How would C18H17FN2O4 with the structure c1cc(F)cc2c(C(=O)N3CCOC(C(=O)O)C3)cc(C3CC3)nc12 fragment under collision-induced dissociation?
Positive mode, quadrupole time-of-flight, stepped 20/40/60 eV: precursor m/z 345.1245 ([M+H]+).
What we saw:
+++ [over 30%]	345.1269 [C18H18FN2O4+]
++ [5 to 30%]	186.0717 [C12H9FN+] 187.0798 [C12H10FN+] 188.0870 [C12H11FN+] 213.0832 [C13H10FN2+] 317.1306 [C17H18FN2O3+]
+ [up to 5%]	172.0561 [C11H7FN+] 218.0976
